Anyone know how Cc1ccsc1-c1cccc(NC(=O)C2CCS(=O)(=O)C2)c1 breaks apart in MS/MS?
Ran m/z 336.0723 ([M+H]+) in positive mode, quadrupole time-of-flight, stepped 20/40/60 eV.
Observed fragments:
85.0114 16
101.0063 5
128.0635 4
129.0013 63
129.0707 8
147.0117 83
157.0892 4
158.0191 6
171.0273 6
173.0424 11
175.0456 9
190.0694 100
213.0614 12
225.0612 7
252.0848 10
318.0625 41
336.0734 93
Ion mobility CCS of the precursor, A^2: 184.2
